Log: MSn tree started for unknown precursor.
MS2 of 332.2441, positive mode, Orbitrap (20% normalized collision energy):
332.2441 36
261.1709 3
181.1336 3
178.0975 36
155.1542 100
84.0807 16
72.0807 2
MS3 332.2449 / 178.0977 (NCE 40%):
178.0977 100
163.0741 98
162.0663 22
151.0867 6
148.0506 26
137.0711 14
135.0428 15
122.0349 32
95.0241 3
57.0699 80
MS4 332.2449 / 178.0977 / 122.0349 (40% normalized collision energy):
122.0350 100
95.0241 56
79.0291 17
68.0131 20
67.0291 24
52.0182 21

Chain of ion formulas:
C18H30N5O+, minus C9H18N2 gives C9H12N3O+, minus C4H8 gives C5H4N3O+
Adduct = [M+H]+
Formula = C18H29N5O
Smiles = C(C)(C)(C)c1ncc(NC(=O)N2CCCC(N3CCCC3)C2)cn1
